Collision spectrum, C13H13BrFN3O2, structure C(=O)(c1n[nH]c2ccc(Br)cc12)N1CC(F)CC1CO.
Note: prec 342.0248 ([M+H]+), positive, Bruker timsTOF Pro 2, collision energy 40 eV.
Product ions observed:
82.0660 (rel. int. 4);
102.0721 (rel. int. 15);
116.0377 (rel. int. 2);
120.0826 (rel. int. 8);
167.9450 (rel. int. 4);
194.9560 (rel. int. 4);
222.9507 (rel. int. 100);
324.0151 (rel. int. 4)
Collision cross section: 167.7
